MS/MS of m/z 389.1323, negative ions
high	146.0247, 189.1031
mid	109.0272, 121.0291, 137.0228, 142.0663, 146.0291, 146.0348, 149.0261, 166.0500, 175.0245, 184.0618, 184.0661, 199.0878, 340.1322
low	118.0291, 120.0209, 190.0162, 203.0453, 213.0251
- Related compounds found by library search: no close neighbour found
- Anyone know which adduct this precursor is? [M-H]-
- What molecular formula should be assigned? C20H20F2N2O4
- For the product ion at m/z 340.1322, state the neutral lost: FNO
- In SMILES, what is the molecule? CN(C(=O)NCc1cc2c(cc1OC(F)F)OCO2)C1CCc2ccccc21
- Instrument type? Bruker timsTOF Pro 2
- Which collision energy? 40 eV
- CCS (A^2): 190.2
